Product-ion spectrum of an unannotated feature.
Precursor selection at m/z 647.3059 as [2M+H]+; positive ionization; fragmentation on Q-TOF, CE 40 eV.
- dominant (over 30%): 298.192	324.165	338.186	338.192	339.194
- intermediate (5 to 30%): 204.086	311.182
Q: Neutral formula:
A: C16H17N7O
Q: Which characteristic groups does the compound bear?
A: lactam, pyridine
Q: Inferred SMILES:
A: CN1C(=O)CC(CNc2nccn3cnnc23)C1c1cccnc1
